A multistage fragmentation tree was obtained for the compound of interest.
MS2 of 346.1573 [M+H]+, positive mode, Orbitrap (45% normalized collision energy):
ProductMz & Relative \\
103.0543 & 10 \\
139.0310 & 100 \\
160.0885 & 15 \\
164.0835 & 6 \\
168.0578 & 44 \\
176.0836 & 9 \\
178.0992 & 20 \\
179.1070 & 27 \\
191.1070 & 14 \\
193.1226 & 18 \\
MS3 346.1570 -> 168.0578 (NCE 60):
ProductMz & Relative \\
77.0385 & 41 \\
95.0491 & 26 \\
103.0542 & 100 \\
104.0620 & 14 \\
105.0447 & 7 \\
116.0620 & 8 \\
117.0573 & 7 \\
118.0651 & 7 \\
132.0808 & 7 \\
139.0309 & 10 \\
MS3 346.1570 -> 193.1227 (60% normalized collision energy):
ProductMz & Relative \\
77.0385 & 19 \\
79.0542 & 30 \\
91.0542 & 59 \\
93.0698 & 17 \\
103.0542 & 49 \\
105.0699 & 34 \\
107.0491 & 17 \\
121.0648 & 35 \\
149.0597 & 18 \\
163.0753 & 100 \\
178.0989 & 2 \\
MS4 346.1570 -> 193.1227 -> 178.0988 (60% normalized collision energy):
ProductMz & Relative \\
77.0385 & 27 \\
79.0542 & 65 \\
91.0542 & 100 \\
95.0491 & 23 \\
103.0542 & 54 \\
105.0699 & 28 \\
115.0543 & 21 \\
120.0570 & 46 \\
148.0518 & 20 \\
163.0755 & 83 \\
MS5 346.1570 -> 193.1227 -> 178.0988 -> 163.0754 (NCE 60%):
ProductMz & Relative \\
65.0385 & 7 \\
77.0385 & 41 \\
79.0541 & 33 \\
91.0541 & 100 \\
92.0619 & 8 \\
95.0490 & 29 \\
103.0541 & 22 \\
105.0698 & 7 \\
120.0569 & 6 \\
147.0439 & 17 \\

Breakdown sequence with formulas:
C20H25ClNO2+ -(C11H14O2)-> C9H11ClN+
C20H25ClNO2+ -(C8H8ClN)-> C12H17O2+ -(CH3)-> C11H14O2+ -(CH3)-> C10H11O2+
Formula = C20H24ClNO2
Smiles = c1cc(CCN2CCc3cc(OC)c(OC)cc3C2C)ccc1Cl
Name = 2-[2-(4-chlorophenyl)ethyl]-6,7-dimethoxy-1-methyl-1,2,3,4-tetrahydroisoquinoline
